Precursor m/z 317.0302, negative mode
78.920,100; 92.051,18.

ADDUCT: [M-H]-
FORMULA: C15H15BrN2O
PRECURSOR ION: C15H14BrN2O-
SMILES: Cc1ccc(C(=O)NC(C)c2cccc(Br)c2)cn1
INSTRUMENT: Bruker timsTOF Pro 2
COLLISION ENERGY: 60 eV
CCS: 171.0
